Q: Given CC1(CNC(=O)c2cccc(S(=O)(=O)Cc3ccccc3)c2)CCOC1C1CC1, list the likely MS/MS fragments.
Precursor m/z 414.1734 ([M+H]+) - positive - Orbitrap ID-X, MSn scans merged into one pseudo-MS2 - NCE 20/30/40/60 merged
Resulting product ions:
          m/z intensité (%)
       65.039             8
       76.031            13
       91.054            53
       93.070            10
      104.026            18
      109.101            11
      121.101            25
      139.112             8
      143.016             9
      153.000            42
      259.042           100
      288.069             9
